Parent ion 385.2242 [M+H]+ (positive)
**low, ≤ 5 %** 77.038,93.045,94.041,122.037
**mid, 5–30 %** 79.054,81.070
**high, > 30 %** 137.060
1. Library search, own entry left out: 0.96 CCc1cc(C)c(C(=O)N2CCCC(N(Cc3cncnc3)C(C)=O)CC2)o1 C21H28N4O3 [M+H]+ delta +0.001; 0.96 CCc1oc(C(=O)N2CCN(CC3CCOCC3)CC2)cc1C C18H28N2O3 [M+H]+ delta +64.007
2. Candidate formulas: C18H29FN4O4 (-0.9 ppm), C21H28N4O3 (+2.0 ppm), C17H24N10O (+9.0 ppm); 59 CHNOPSFCl formulas within 10 ppm
3. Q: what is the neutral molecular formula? C21H28N4O3
4. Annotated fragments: 137.060 C8H9O2+, 81.070 C6H9+, 79.054 C6H7+
5. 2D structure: CCc1oc(C(=O)N2CCCC(N(Cc3cncnc3)C(C)=O)CC2)cc1C
6. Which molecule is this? N-[1-(5-ethyl-4-methylfuran-2-carbonyl)azepan-4-yl]-N-[(pyrimidin-5-yl)methyl]acetamide
7. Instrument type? Bruker timsTOF Pro 2
8. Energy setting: 60 eV
9. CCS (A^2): 196.1
